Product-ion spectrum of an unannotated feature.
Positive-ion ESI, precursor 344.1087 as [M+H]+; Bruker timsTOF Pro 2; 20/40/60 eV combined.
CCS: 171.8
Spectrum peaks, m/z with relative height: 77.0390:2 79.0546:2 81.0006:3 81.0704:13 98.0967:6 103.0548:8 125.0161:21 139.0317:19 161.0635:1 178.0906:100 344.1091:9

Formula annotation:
C16H22ClNO3S
Q: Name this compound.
3-(4-chlorophenyl)-N-[(1R,2R)-2-methanesulfonylcyclohexyl]propanamide
Elucidated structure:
C1CCC(NC(=O)CCc2ccc(Cl)cc2)C(S(C)(=O)=O)C1
